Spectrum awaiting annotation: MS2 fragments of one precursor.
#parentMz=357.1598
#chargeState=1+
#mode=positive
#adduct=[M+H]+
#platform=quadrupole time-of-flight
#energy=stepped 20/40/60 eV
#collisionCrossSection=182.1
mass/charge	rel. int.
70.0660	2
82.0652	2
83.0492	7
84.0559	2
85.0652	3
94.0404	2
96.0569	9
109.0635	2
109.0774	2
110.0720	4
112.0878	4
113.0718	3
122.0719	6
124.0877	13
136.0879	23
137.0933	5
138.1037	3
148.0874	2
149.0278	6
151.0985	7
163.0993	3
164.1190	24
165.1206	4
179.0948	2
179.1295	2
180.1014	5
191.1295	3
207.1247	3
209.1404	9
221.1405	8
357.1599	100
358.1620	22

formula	C15H24N4O4S
smiles	CCn1nccc1N1CCCC(NS(=O)(=O)CC2CCOC2)C1=O
